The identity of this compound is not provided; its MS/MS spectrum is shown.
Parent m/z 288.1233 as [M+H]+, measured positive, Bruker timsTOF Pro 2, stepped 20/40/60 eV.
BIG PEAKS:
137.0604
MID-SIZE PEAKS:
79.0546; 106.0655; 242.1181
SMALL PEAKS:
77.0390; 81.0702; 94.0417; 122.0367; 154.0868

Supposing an [M+H]+ ion, M works out to 288.1233 - 1.0073 = 287.1160 Da.
Against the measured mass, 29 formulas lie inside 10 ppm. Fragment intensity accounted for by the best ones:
C16H17NO4 +0.9 ppm, 100%
C9H17N7O2S -1.5 ppm, 100%
C11H18ClN5O2 +3.9 ppm, 100%
C10H18N5O3P +4.5 ppm, 100%
Candidate C16H17NO4 preferred (+0.9 ppm, RDBE 9); candidates such as C9H17N7O2S achieve the same coverage only with more heteroatom kinds.
Candidate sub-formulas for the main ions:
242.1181 C15H16NO2+, loss of formic acid (or H2O + CO) (CH2O2)
154.0868 C8H12NO2+, loss of C8H6O2
137.0604 C8H9O2+, loss of C8H9NO2
106.0655 C7H8N+, loss of C9H10O4
81.0702 C6H9+, loss of C10H9NO4
79.0546 C6H7+, loss of C10H11NO4
Matched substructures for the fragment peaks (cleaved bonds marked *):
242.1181 *C(NC(=O)c1cc(C)c(CC)o1)c1ccccc1
154.0868 *NC(=O)c1cc(C)c(CC)o1
137.0604 *C(=O)c1cc(C)c(CC)o1
106.0655 *NC(*)c1ccccc1
Compound: C(NC(=O)c1cc(C)c(CC)o1)(C(=O)O)c1ccccc1; Formula: C16H17NO4
